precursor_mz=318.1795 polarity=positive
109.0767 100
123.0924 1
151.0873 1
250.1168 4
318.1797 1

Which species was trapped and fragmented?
[M+H]+
Which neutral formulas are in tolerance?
C11H24N7O2P (-2.2 ppm), C15H22F3N3O (+2.3 ppm), C13H19N9O (+3.0 ppm), C8H25FN7O3P (-5.8 ppm), C18H21F2N3 (+5.9 ppm); 23 CHNOPSFCl formulas within 10 ppm
MolecularFormula:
C15H22F3N3O
Peak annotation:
250.1168 C10H15F3N3O+
Deduced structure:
Cc1nn(C)cc1CCC(=O)N(CC(F)(F)F)C1CCCC1
Which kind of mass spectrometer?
Bruker timsTOF Pro 2
CE:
40 eV
Collision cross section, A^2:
172.0
